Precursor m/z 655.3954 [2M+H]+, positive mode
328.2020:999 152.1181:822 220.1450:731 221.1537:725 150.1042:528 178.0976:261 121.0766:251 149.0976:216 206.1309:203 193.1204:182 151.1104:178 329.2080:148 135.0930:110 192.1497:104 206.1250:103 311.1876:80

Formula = C19H25N3O2
Fragments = 328.2020 C19H26N3O2+, 220.1450 C12H18N3O+, 152.1181 C8H14N3+
Smiles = C1CCC(c2ncc[nH]2)CN1C(=O)C(CC)Oc1ccccc1C
Instrument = Bruker timsTOF Pro 2
Collision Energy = 60 eV
Ccs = 259.6
